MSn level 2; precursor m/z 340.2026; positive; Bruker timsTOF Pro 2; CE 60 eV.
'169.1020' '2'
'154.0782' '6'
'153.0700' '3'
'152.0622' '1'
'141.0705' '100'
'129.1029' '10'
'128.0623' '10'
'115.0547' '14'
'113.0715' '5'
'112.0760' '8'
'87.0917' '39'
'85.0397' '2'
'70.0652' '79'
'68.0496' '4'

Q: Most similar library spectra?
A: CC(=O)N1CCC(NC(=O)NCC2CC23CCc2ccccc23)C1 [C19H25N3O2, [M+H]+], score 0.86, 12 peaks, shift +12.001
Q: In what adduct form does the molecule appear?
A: [M+H]+
Q: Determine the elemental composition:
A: C20H25N3O2
Q: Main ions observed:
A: 141.0705 C11H9+; 87.0917 C4H11N2+; 70.0652 C4H8N+
Q: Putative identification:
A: 3-(1-acetylpyrrolidin-3-yl)-1-[1-(naphthalen-2-yl)propan-2-yl]urea
Q: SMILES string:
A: CC(=O)N1CCC(NC(=O)NC(C)Cc2ccc3ccccc3c2)C1
